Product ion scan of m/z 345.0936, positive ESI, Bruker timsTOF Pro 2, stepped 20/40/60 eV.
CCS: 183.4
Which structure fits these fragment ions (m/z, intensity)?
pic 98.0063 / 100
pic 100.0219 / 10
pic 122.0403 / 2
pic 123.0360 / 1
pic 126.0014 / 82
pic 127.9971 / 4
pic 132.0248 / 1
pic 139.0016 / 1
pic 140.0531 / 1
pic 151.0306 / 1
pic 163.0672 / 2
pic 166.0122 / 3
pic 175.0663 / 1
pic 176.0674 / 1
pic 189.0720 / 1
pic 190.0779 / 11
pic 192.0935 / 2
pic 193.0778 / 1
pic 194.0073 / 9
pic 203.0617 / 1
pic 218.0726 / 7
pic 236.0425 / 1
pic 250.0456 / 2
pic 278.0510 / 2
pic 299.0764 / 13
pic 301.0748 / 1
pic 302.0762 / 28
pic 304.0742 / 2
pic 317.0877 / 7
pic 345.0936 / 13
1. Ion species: [M+H]+
2. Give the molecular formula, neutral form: C15H13FN6OS
3. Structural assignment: c1cc(F)c(NC(=O)c2cnc(C)s2)cc1-n1nnnc1C1CC1
4. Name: N-[5-(5-cyclopropyl-1H-1,2,3,4-tetrazol-1-yl)-2-fluorophenyl]-2-methyl-1,3-thiazole-5-carboxamide
